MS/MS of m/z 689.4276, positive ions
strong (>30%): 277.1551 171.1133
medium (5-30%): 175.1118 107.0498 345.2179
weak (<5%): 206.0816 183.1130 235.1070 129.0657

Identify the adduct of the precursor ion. [2M+H]+
Molecular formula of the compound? C20H28N2O3
Fragmentation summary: 345.2179 C20H29N2O3+, 277.1551 C15H21N2O3+, 175.1118 C12H15O+, 171.1133 C8H15N2O2+, 107.0498 C7H7O+
Unsaturation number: 8
Please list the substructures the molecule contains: amide, lactam, benzene ring
Translate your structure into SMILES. CC(C)N1CC(C(=O)NCc2ccccc2OC2CCCC2)CC1=O
What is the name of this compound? N-{[2-(cyclopentyloxy)phenyl]methyl}-5-oxo-1-(propan-2-yl)pyrrolidine-3-carboxamide
MS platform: Bruker timsTOF Pro 2
Energy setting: 40 eV
Collision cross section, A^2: 263.3
